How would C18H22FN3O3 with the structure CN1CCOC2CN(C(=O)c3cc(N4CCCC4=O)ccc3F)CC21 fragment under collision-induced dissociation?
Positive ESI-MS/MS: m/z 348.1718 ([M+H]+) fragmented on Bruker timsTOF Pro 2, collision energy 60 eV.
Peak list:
83.029:88 103.054:90 109.045:171[C7H6F+] 111.025:91 115.055:82 122.041:248[C7H5FN+] 123.048:126[C7H6FN+] 130.066:179[C9H8N+] 133.046:78[C9H6F+] 135.048:146[C8H6FN+] 136.056:113[C8H7FN+] 138.036:67[C7H5FNO+] 150.036:821[C8H5FNO+] 150.072:91[C9H9FN+] 178.067:999[C10H9FNO+] 206.062:763[C11H9FNO2+]
